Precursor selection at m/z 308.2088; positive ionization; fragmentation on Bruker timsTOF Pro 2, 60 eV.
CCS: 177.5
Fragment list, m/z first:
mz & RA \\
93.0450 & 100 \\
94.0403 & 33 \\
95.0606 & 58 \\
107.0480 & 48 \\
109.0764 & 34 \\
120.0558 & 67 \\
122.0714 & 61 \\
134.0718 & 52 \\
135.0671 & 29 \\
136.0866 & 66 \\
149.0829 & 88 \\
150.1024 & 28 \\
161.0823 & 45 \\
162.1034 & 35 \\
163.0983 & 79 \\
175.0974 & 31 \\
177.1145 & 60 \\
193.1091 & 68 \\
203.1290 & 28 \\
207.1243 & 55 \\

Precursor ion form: [M+H]+. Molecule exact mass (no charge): 307.2008. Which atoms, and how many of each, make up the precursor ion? C15H26N5O2+. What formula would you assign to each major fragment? 193.1091 C9H13N4O+, 177.1145 C9H13N4+, 163.0983 C8H11N4+, 149.0829 C7H9N4+, 136.0866 C7H10N3+, 122.0714 C6H8N3+, 120.0558 C6H6N3+, 95.0606 C5H7N2+. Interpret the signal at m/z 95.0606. C5H7N2+. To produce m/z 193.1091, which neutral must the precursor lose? C6H13NO. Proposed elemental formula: C15H25N5O2. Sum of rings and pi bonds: 6. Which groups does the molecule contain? alcohol, tertiary amine, aniline nitrogen, piperazine, morpholine, pyrimidine. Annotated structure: CC1CN(c2ccnc(N3CCOCC3)n2)CCN1CCO. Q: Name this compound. 2-{2-methyl-4-[2-(morpholin-4-yl)pyrimidin-4-yl]piperazin-1-yl}ethan-1-ol.
